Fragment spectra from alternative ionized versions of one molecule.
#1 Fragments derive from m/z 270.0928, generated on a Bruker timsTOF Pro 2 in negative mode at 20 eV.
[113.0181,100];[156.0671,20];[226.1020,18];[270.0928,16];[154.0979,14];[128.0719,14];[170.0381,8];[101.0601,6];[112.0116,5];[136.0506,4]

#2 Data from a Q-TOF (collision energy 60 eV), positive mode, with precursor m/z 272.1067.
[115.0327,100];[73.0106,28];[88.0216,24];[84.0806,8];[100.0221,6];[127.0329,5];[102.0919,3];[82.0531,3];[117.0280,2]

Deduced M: 271.1001 from 270.0928 as [M-H]-, 271.0994 from 272.1067 as [M+H]+.
Q: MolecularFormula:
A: C11H17N3O3S
Q: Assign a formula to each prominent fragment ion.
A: from the [M-H]- precursor, 226.1020 C10H16N3OS-; 170.0381 C6H8N3OS-; 156.0671 C7H10NO3-; 128.0719 C6H10NO2-; 113.0181 C4H5N2S-
Q: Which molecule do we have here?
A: 2-({[(4-methyl-1,3-thiazol-2-yl)carbamoyl]methyl}amino)pentanoic acid
Q: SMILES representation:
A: CCCC(NCC(=O)Nc1nc(C)cs1)C(=O)O
